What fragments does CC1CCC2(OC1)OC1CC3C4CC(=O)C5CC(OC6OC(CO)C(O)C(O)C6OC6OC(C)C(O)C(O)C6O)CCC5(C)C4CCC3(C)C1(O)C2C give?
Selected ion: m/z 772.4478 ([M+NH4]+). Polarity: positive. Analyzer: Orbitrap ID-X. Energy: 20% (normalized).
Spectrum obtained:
429.300 100
447.310 86
129.054 57
85.028 34
147.065 33
411.289 23
164.091 17
297.221 11
71.049 10
303.195 8
309.118 8
111.044 7
273.096 6
737.412 5
145.049 5
